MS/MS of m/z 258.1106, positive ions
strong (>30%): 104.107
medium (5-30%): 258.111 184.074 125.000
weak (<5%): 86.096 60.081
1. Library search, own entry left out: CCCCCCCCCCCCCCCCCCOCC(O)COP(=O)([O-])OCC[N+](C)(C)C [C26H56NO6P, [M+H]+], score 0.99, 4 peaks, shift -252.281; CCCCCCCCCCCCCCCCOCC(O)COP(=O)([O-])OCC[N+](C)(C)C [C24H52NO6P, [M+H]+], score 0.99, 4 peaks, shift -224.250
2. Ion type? [M]+
3. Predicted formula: C8H21NO6P+
4. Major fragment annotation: 184.074 C5H15NO4P+, 125.000 C2H6O4P+, 104.107 C5H14NO+, 86.096 C5H12N+
5. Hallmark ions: 184.074 = phosphocholine head group, 104.107 = choline
6. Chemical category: Glycerophospholipids / Glycerophosphocholines
7. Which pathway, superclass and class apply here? Fatty acids > Glycerophospholipids
8. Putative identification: Choline Alfoscerate
9. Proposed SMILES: C[N+](C)(C)CCOP(=O)(O)OCC(O)CO
10. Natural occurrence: Homo sapiens, Caenorhabditis elegans
11. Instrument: Orbitrap ID-X
12. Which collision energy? NCE 20
